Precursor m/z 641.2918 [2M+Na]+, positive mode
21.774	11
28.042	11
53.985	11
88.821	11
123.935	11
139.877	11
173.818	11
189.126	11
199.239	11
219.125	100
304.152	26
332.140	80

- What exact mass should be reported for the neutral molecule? 309.1511
- Molecular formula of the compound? C15H23N3O2S
- Unsaturation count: 6
- Structure, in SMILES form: CCSC1(CNC(=O)C2OCCC2Cn2cccn2)CC1
- Which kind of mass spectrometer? Bruker timsTOF Pro 2
- Energy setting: 20/40/60 eV combined
- CCS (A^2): 238.2
